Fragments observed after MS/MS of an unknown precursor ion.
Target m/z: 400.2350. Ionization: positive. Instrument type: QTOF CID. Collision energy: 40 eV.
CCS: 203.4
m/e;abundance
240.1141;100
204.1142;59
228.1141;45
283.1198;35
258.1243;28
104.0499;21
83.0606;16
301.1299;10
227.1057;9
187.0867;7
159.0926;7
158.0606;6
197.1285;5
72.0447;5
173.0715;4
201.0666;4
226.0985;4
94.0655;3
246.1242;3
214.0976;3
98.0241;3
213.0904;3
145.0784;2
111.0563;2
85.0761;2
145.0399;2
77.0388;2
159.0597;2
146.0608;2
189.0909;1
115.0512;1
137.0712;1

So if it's [M+H]+, the molecule itself is 400.2350 - 1.0073 = 399.2277 Da.
53 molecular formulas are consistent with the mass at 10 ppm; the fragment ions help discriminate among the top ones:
C21H29N5O3 +1.7 ppm, 100%
C19H26FN9 -4.5 ppm, 88%
C16H27F2N9O -7.4 ppm, 86%
m/z 98.0241: C4H4NO2+ (C21H29N5O3); unassigned (C19H26FN9).
Chosen: C21H29N5O3. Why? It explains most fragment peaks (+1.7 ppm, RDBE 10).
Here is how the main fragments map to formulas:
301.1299 C15H17N4O3+, loss of C6H13N
283.1198 C15H15N4O2+, loss of C6H15NO
258.1243 C14H16N3O2+, loss of C7H14N2O
240.1141 C14H14N3O+, loss of C7H16N2O2
228.1141 C13H14N3O+, loss of C8H16N2O2
204.1142 C11H14N3O+, loss of C10H16N2O2
187.0867 C11H11N2O+, loss of C10H19N3O2
159.0926 C10H11N2+, loss of C11H19N3O3
83.0606 C4H7N2+, loss of C17H23N3O3
Fragment-to-structure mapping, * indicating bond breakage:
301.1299 *C(=O)NCCC(=O)Nc1c(C)n(C)n(-c2ccccc2)c1=O
258.1243 *CCC(=O)Nc1c(C)n(C)n(-c2ccccc2)c1=O
204.1142 *Nc1c(C)n(C)n(-c2ccccc2)c1=O
187.0867 *c1c(C)n(C)n(-c2ccccc2)c1=O
Identified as Cc1c(NC(=O)CCNC(=O)NC2CCCCC2)c(=O)n(-c2ccccc2)n1C (molecular formula C21H29N5O3).
